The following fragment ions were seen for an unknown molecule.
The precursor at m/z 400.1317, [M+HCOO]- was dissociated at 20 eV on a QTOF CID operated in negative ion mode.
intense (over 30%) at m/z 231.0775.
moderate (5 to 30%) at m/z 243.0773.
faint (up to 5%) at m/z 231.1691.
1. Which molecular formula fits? C19H18FN3O3
2. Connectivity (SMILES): NC(=O)c1cccc(CNC(=O)C2CC(=O)N(c3ccccc3F)C2)c1
